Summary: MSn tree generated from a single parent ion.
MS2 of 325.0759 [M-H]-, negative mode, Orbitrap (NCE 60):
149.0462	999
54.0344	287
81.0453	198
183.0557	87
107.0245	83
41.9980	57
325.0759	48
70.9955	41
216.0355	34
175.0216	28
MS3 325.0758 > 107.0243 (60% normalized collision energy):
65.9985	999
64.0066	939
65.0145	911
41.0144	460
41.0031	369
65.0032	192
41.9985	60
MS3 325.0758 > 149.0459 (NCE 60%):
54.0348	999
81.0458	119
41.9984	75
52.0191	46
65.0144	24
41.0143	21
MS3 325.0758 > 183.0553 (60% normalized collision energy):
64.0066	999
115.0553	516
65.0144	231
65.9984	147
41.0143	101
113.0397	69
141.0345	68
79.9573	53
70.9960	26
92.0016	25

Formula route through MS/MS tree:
C16H13N4O2S- -(C11H10N2OS)-> C5H3N2O-
Which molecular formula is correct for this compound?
C16H14N4O2S
Canonical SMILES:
CC(=O)c1sc(NC(=O)c2ccnn2C)nc1-c1ccccc1
